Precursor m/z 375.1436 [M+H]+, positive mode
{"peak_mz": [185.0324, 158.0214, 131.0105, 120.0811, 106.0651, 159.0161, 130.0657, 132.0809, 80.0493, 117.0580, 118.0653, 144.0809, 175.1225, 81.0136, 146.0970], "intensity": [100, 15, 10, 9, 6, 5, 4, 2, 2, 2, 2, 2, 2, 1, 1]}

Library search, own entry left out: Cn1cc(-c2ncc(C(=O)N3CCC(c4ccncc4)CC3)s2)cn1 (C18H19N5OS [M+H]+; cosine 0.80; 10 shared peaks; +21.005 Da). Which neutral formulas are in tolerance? C10H20F2N6O7 (+0.5 ppm), C19H17F3N4O (+2.3 ppm), C21H26O2S2 (-2.9 ppm), C22H16F2N4 (+5.4 ppm), C19H23N2O4P (-8.6 ppm); 108 CHNOPSFCl formulas within 10 ppm. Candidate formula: C19H17F3N4O. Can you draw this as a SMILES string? Fc1cc(-c2noc(CN3CCCC(c4ccncc4)C3)n2)cc(F)c1F. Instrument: Bruker timsTOF Pro 2. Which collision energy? 60 eV. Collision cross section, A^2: 189.9.
